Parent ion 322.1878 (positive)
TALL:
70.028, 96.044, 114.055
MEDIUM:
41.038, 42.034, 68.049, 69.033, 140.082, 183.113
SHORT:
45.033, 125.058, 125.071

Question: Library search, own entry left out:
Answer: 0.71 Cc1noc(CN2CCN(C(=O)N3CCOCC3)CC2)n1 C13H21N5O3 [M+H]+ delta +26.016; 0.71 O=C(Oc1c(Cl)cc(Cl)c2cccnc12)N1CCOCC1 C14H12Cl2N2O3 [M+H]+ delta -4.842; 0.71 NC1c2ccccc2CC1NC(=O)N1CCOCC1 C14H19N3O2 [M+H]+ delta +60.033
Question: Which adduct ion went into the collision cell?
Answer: [M+H]+
Question: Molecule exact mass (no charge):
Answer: 321.1801
Question: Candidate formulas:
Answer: C15H23N5O3 (+1.4 ppm), C12H24FN5O4 (-2.2 ppm), C15H31NO2S2 (+2.8 ppm), C13H28N3O4P (-3.8 ppm); 8 CHNOPSFCl formulas within 5 ppm
Question: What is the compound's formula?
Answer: C15H23N5O3
Question: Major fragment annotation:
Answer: 140.082 C6H10N3O+, 114.055 C5H8NO2+, 96.044 C5H6NO+, 70.028 C3H4NO+, 69.033 C4H5O+
Question: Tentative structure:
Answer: CN(C)c1ccc(OC2CCN(C(=O)N3CCOCC3)C2)nn1
Question: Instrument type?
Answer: Orbitrap ID-X
Question: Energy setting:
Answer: 60% (normalized)
